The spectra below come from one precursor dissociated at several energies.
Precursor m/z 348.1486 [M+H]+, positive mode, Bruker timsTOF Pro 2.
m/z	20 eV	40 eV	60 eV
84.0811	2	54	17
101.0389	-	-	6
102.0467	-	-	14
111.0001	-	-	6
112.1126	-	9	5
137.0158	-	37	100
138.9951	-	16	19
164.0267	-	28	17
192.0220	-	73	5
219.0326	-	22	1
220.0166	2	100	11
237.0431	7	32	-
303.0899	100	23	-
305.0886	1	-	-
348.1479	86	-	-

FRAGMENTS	303.0899 C16H16ClN2O2+, 237.0431 C11H10ClN2O2+, 220.0166 C11H7ClNO2+, 219.0326 C11H8ClN2O+, 192.0220 C10H7ClNO+, 164.0267 C9H7ClN+, 84.0811 C5H10N+
FORMULA	C18H22ClN3O2
SMILES	CN(C)C1CCCC1NC(=O)Cc1coc(-c2ccc(Cl)cc2)n1
